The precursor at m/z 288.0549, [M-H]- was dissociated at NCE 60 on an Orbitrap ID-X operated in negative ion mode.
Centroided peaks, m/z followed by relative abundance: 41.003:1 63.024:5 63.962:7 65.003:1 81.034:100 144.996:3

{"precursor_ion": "C11H14NO6S-", "formula": "C11H15NO6S", "groups": "carboxylic acid, alcohol, sulfonamide, furan", "smiles": "CCC1(O)CN(S(=O)(=O)c2cc(C(=O)O)oc2C)C1"}
